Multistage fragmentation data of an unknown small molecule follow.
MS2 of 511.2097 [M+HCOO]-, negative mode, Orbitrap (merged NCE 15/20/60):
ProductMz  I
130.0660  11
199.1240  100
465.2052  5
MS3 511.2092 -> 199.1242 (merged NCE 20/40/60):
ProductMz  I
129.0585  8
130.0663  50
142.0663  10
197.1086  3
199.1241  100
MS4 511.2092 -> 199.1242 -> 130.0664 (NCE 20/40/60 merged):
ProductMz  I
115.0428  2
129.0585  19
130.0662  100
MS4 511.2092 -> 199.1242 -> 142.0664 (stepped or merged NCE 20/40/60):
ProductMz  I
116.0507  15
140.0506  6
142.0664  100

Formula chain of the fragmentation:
C28H27N6O4- -(C15H12N4O4)-> C13H15N2- -(C4H7N)-> C9H8N-
C28H27N6O4- -(C15H12N4O4)-> C13H15N2- -(C3H7N)-> C10H8N-
What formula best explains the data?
C27H26N6O2
Predicted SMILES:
O=C(Nc1cccc(Cn2nc3ccccn3c2=O)c1)N1CCCC(c2cc3ccccc3[nH]2)C1
